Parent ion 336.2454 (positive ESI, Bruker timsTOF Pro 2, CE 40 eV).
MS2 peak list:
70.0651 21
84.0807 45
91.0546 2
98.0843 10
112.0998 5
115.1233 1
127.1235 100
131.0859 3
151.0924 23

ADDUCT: [M+H]+
FORMULA: C19H30FN3O
SMILES: CCN1CCN(CCC(=O)NC(C)c2cc(C)c(F)c(C)c2)CC1
